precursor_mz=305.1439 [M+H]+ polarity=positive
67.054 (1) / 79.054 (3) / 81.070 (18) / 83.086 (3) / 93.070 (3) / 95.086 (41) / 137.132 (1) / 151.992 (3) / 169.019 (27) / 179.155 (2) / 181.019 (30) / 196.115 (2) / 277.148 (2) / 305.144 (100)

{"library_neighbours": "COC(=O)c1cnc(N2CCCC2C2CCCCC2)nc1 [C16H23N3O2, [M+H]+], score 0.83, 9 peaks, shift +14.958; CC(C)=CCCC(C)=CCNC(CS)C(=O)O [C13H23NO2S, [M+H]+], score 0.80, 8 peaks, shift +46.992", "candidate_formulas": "C7H22ClFN8S (+1.8 ppm), C13H25N2O2PS (-2.7 ppm), C15H20N4OS (+2.8 ppm); 32 CHNOPSFCl formulas within 10 ppm", "formula": "C15H20N4OS", "smiles": "c1cc(-c2nnc(N3CCCC4(CCCCC4)C3)s2)no1", "instrument": "Bruker timsTOF Pro 2", "collision_energy": "40 eV", "ccs": "170.4"}
